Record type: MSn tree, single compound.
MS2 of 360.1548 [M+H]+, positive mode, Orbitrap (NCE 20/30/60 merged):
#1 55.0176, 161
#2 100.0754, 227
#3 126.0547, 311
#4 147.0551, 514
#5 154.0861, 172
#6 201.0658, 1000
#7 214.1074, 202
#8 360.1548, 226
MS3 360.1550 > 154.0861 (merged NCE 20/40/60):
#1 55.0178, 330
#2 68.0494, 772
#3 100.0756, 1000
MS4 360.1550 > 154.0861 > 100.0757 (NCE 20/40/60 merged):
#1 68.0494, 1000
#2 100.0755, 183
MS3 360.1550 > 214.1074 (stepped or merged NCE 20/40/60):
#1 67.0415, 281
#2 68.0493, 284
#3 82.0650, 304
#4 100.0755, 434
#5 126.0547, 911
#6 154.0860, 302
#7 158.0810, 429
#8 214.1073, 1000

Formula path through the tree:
C18H22N3O5+ -(C10H10N2O3)-> C8H12NO2+ -(C3H2O)-> C5H10NO+
C18H22N3O5+ -(C8H6N2O)-> C10H16NO4+
formula	C18H21N3O5
smiles	COC(=O)C1CC(OC)CN1C(=O)CCn1cnc2ccccc2c1=O
